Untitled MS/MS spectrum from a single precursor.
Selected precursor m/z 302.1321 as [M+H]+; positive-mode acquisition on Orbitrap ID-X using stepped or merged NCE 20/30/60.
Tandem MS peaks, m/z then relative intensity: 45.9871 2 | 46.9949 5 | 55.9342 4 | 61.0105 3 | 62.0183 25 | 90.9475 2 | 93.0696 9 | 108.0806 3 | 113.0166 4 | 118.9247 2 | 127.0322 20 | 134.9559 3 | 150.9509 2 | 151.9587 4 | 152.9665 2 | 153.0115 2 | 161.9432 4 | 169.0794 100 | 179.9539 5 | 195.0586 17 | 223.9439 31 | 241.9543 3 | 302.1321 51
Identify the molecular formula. C16H19N3OS. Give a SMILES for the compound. Cc1ccc(NC(=O)Nc2nc3c(s2)CC(C)CC3)cc1. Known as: 1-(4-methylphenyl)-3-(6-methyl-4,5,6,7-tetrahydro-1,3-benzothiazol-2-yl)urea.
